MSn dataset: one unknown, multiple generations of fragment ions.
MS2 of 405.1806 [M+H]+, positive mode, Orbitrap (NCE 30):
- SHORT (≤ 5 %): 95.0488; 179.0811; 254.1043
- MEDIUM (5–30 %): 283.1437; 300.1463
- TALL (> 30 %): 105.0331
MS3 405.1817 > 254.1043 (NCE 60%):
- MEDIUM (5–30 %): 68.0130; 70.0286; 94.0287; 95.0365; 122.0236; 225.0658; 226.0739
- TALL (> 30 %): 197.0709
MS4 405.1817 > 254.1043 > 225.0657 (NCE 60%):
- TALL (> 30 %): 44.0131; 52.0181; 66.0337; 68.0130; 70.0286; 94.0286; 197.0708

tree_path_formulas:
C24H25N2O4+ -(C9H11O2)-> C15H14N2O2+ -(C2H5)-> C13H9N2O2+
Best-fit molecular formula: C24H24N2O4. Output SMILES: CCOc1cc(NC(=O)c2ccccc2)c(OCC)cc1NC(=O)c1ccccc1.
